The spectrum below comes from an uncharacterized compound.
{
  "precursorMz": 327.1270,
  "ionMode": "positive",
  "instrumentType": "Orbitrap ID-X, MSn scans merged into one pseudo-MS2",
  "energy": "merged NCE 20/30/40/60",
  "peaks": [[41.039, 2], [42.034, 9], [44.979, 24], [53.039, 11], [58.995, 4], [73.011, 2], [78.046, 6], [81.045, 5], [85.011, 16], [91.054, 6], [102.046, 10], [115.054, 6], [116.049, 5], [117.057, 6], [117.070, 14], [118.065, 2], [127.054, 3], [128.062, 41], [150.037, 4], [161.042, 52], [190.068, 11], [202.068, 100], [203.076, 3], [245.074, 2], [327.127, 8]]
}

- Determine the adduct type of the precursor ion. [M+H]+
- Provide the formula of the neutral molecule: C17H18N4OS
- Calc. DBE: 11
- Identify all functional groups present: amide, benzene ring, pyrazole, thiazole
- Structure, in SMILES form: Cc1ccccc1-c1nc(C)c(CNC(=O)Cn2cccn2)s1
